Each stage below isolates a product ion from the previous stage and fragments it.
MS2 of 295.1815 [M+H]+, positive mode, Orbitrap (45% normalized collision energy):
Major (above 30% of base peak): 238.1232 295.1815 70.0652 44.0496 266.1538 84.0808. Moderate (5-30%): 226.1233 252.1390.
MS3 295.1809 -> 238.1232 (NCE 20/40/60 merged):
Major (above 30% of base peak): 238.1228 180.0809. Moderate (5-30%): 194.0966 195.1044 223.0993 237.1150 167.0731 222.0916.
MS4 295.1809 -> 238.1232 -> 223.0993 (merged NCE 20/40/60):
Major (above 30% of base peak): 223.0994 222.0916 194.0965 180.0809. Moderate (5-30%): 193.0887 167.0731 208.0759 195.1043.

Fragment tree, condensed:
C19H23N2O+ -(C3H7N)-> C16H16NO+ -(CH3)-> C15H13NO+
Which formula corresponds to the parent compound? C19H22N2O. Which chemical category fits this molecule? Alkaloids and derivatives / Eburnan-type alkaloids. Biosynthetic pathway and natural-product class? Alkaloids / Tryptophan alkaloids. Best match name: eburnamonine. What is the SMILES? c1cccc2c3c4n(c12)C(=O)CC1(CC)CCCN(CC3)C41. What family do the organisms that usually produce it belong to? Apocynaceae.
